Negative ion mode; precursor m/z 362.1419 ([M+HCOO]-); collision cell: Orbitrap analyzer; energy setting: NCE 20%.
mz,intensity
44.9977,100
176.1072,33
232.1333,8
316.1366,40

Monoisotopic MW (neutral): 317.1449. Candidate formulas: C13H24ClN5S (-1.3 ppm), C15H25Cl2N3 (+3.6 ppm), C18H23NO2S (-4.0 ppm), C12H22F3NO5 (-4.1 ppm), C14H19N7S (+4.5 ppm); 21 CHNOPSFCl formulas within 5 ppm. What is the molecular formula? C18H23NO2S. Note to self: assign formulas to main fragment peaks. 316.1366 C18H22NO2S-; 232.1333 C14H18NO2-; 176.1072 C11H14NO-. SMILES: CC(C)(C)c1ccc(C(=O)NCCC(O)c2cccs2)cc1.
